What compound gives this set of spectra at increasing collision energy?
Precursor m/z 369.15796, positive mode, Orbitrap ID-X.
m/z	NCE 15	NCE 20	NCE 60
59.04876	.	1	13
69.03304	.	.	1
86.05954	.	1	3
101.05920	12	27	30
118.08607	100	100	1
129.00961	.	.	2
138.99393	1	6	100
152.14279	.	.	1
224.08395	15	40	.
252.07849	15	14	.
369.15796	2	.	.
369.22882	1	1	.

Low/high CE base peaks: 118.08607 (C5H12NO2+) / 138.99393 (C7H4ClO+).
1. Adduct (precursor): [M+H]+
2. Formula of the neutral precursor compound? C18H25ClN2O4
3. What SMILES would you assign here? c1(C(=O)NC(CC(C)C)C(=O)NCCCC(=O)OC)ccc(Cl)cc1
